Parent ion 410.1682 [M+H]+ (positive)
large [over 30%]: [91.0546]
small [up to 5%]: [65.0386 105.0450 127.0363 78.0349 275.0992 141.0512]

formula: C23H21F2N3O2
fragments: 91.0546 C7H7+
smiles: O=C(NCc1ccccc1)c1cc(N2CCOC(c3ccc(F)c(F)c3)C2)ccn1
instrument: Bruker timsTOF Pro 2
collision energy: 60 eV
ccs: 201.9
